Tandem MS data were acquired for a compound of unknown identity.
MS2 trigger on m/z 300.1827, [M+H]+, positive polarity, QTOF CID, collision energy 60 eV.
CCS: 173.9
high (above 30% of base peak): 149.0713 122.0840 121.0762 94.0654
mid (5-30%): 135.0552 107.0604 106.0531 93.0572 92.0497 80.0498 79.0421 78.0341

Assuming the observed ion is [M+H]+, M is 300.1827 - 1.0073 = 299.1754 Da.
There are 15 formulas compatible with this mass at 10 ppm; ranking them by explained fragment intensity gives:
C13H22FN5O2 -1.1 ppm, 100%
C16H21N5O +2.7 ppm, 100%
C14H26N3O2P -2.8 ppm, 100%
Fragment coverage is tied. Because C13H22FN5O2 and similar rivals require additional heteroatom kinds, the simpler C16H21N5O is chosen (+2.7 ppm; RDBE 9).
Here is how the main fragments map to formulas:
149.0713 C8H9N2O+, loss of C8H13N3
122.0840 C7H10N2+, loss of C9H12N3O
121.0762 C7H9N2+, loss of C9H13N3O
94.0654 C6H8N+, loss of C10H14N4O
79.0421 C5H5N+, loss of C11H17N4O
Compound: C1(c2cnn(C)c2)CCCN1C(=O)c1ccc(N(C)C)nc1; Formula: C16H21N5O
